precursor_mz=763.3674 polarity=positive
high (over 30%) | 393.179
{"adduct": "[2M+Na]+", "formula": "C21H26N2O4", "precursor_ion": "C42H52N4NaO8+", "fragments": "393.179 C21H26N2NaO4+", "instrument": "Bruker timsTOF Pro 2", "collision_energy": "stepped 20/40/60 eV", "ccs": "271.2"}
